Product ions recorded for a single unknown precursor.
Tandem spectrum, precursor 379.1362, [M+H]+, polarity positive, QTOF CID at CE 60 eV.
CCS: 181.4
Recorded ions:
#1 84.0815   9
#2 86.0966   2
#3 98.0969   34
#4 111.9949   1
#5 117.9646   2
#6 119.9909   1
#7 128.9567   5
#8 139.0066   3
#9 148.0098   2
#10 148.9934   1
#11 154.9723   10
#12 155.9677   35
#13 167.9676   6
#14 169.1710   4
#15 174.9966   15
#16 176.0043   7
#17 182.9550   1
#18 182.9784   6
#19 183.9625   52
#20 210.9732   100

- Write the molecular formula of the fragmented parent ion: C18H24ClN4OS+
- what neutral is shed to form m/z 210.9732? C10H20N2
- Informative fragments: 84.0815 = tetrahydropyridinium (piperidine type)
- Suggest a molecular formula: C18H23ClN4OS
- how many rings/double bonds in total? 9
- Putative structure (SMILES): O=C(c1c[nH]nc1-c1ccc(Cl)s1)N1CCC(CN2CCCCC2)C1
